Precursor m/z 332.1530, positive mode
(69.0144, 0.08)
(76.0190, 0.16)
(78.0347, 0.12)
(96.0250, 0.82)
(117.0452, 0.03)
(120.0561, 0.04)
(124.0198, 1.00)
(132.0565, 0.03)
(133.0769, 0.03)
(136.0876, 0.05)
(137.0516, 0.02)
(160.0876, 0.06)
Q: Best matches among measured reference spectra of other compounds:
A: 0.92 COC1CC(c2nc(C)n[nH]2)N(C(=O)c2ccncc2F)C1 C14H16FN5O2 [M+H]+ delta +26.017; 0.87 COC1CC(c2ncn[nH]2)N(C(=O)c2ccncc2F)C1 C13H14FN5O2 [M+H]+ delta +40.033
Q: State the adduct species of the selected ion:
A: [M+H]+
Q: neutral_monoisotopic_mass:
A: 331.1445
Q: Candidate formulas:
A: C10H24Cl2FN7 (+0.9 ppm), C16H18FN5O2 (+3.8 ppm), C19H17N5O (+7.3 ppm), C14H26N3O2PS (-7.9 ppm); 44 CHNOPSFCl formulas within 10 ppm
Q: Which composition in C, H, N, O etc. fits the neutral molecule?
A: C16H18FN5O2
Q: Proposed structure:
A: COC1CC(c2nc(C3CC3)n[nH]2)N(C(=O)c2ccncc2F)C1
Q: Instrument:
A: Bruker timsTOF Pro 2
Q: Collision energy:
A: 60 eV
